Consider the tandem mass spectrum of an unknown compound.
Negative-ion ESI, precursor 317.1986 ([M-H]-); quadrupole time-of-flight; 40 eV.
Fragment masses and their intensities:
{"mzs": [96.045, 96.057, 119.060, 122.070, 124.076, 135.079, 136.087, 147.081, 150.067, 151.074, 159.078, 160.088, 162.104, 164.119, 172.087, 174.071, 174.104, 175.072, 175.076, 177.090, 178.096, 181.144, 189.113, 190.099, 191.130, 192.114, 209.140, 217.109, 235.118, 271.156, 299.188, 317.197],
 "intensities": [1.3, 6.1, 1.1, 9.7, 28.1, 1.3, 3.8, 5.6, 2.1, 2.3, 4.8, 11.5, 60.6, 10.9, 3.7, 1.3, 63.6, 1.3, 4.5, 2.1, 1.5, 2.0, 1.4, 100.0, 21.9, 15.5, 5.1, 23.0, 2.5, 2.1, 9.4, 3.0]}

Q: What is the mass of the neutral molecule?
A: 318.2056
Q: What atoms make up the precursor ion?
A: C17H25N4O2-
Q: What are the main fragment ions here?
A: 190.099 C10H12N3O-; 174.104 C10H12N3-; 162.104 C9H12N3-
Q: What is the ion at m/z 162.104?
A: C9H12N3-
Q: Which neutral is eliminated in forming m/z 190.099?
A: C7H13NO
Q: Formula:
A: C17H26N4O2
Q: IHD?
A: 7
Q: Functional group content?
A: amide, alcohol
Q: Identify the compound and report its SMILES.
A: CCc1nnc(C2CC(O)C(CNC(=O)C(C)=C3CCC3)C2)[nH]1
